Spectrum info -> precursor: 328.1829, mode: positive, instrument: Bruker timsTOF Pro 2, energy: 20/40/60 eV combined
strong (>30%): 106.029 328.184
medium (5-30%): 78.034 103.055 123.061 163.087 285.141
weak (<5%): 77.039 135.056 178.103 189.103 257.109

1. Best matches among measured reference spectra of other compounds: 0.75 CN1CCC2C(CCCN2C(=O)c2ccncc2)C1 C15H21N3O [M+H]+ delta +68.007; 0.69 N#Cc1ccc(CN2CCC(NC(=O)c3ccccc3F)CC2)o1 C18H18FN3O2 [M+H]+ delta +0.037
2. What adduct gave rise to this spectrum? [M+H]+
3. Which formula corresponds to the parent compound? C19H22FN3O
4. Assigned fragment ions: 285.141 C17H18FN2O+, 163.087 C9H11N2O+, 123.061 C8H8F+, 106.029 C6H4NO+, 103.055 C8H7+
5. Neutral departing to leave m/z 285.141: C2H5N
6. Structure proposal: c1cc(C(=O)N2CCCN(CCc3ccccc3F)CC2)ccn1
